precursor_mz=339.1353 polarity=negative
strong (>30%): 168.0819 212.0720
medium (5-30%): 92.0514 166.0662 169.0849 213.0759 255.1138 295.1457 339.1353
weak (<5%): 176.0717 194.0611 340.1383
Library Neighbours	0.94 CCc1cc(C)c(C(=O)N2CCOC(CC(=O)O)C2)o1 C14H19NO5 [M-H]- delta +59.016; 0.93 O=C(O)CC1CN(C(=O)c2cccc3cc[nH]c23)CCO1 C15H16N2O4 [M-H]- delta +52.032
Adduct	[M-H]-
Candidate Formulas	C19H20N2O4 (+0.8 ppm), C11H21F5N2O4 (+1.3 ppm), C14H23F3N2O2S (-1.9 ppm), C14H26FO6P (-7.4 ppm); 64 CHNOPSFCl formulas within 10 ppm
Formula	C19H20N2O4
Groups	carboxylic acid, amide, aniline nitrogen, benzene ring, morpholine
Smiles	O=C(O)CC1CN(C(=O)c2ccccc2Nc2ccccc2)CCO1
Instrument	Bruker timsTOF Pro 2
Collision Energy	20/40/60 eV combined
Ccs	180.0
